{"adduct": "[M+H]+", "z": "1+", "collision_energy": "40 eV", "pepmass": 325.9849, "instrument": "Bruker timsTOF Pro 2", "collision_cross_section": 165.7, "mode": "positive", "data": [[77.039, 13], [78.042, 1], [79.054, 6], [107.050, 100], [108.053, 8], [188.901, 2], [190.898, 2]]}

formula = C13H12BrNO2S
precursor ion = C13H13BrNO2S+
diagnostic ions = 77.039 = phenyl
smiles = c1cc(O)cc(CN(C)C(=O)c2csc(Br)c2)c1
